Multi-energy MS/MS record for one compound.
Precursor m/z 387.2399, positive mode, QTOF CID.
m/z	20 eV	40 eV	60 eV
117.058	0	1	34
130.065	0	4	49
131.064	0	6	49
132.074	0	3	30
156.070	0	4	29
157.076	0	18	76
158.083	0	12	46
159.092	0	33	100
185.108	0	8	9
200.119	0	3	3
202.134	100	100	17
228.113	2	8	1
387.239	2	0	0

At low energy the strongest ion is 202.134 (C12H16N3+), but at high energy 159.092 (C10H11N2+) outgrows it.
adduct	[M+H]+
fragments	202.134 C12H16N3+; 159.092 C10H11N2+; 158.083 C7H12NO3+; 157.076 C10H9N2+; 156.070 C10H8N2+; 130.065 C9H8N+; 117.058 C8H7N+
formula	C21H30N4O3
smiles	COCC(NC(=O)N1CCN(c2cccc3[nH]ccc23)CC1)C1CCOCC1
